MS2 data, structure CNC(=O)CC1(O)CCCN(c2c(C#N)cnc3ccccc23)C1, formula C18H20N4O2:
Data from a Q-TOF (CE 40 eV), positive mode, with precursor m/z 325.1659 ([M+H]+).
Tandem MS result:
INTENSE (over 30%):
81.0700 / 138.0917 / 182.0717 / 248.1181 / 252.1135 / 276.1139
MODERATE (5 to 30%):
79.0543 / 170.0717
Ion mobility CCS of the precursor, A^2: 175.5
